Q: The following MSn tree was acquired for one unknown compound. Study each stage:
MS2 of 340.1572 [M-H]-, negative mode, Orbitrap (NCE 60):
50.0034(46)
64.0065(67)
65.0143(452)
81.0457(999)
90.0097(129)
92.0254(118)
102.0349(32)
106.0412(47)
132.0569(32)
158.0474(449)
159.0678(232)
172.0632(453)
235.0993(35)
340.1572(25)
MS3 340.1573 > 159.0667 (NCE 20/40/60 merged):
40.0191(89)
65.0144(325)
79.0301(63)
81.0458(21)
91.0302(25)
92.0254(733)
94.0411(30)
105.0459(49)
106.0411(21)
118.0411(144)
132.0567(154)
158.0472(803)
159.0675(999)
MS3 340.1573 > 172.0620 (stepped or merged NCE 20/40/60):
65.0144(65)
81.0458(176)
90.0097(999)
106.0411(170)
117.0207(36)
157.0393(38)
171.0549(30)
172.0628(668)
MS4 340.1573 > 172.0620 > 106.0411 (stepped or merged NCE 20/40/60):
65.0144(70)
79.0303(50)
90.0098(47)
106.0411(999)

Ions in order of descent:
C21H18N5- -(C13H11N)-> C8H7N4-
C21H18N5- -(C13H12)-> C8H6N5-
Question: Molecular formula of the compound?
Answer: C21H19N5
Question: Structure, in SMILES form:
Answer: Cc1nccn1-c1cc(NC(c2ccccc2)c2ccccc2)ncn1
Question: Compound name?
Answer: N-(diphenylmethyl)-6-(2-methyl-1H-imidazol-1-yl)pyrimidin-4-amine
